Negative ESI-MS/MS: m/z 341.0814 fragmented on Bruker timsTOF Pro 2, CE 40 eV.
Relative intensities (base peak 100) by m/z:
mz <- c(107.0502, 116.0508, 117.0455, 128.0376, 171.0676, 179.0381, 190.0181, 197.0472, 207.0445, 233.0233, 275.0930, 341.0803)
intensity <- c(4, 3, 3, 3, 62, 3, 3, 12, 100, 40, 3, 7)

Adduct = [M-H]-
Formula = C17H15ClN4O2
Smiles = Cc1nc(-c2ccc(NC(=O)c3ccoc3C3CC3)cc2Cl)n[nH]1
